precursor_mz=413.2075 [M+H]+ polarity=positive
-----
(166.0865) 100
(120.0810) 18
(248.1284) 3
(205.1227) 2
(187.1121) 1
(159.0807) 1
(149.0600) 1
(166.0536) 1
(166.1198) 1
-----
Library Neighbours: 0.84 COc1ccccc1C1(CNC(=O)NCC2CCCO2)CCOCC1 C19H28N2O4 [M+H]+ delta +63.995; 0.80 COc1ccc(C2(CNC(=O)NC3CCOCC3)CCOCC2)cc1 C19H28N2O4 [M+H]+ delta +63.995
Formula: C23H28N2O5
Precursor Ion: C23H29N2O5+
Fragments: 166.0865 C9H12NO2+, 120.0810 C8H10N+
Diagnostic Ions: 120.0810 = phenylalanine immonium
Smiles: c1(C2(CNC(=O)NC(Cc3ccccc3)C(=O)O)CCOCC2)ccc(OC)cc1
Instrument: Orbitrap ID-X
Collision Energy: NCE 20
